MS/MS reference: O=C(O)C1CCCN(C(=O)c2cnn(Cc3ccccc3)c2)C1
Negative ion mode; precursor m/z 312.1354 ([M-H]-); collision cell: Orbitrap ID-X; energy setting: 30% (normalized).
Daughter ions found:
MAJOR (>30%): [268.1448 [C16H18N3O-] 312.1349 [C17H18N3O3-] 157.0765 [C10H9N2-]]
MODERATE (5-30%): [200.0822 [C11H10N3O-] 52.0188 [C3H2N-]]
MINOR (<5%): [102.0344 [C7H4N-] 41.9981 [CNO-]]
